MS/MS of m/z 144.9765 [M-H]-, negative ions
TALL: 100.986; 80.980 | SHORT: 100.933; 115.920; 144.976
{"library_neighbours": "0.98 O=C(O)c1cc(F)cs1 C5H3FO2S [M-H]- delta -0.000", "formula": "C5H3FO2S", "precursor_ion": "C5H2FO2S-", "class": "Organoheterocyclic compounds > Thiophenes > Thiophene carboxylic acids and derivatives", "smiles": "O=C(O)c1ccc(F)s1", "instrument": "Orbitrap ID-X", "collision_energy": "20% (normalized)"}
